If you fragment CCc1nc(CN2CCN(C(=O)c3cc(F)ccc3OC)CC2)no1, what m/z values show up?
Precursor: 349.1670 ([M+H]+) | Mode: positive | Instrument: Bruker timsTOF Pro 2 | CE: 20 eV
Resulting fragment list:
large (above 30% of base peak): m/z 153.0355 [C8H6FO2+] 251.1200 [C13H16FN2O2+]
medium (5-30%): m/z 349.1679 [C17H22FN4O3+]
small (below 5%): m/z 196.0776 [C10H11FNO2+]
